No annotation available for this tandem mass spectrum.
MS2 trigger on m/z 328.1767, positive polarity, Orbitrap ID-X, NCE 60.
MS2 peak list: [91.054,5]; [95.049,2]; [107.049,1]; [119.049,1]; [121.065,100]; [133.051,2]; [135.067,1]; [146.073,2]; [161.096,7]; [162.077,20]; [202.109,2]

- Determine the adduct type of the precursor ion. [M+H]+
- Assigned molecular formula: C17H21N5O2
- Proposed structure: COc1ccc(CC(C)(O)CNc2ncnc3c2ncn3C)cc1
